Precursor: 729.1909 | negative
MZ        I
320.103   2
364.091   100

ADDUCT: [2M-H]-
NEUTRAL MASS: 365.0987
FORMULA: C17H14F3N3O3
PRECURSOR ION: C34H27F6N6O6-
INSTRUMENT: Bruker timsTOF Pro 2
COLLISION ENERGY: 20 eV
CCS: 260.4
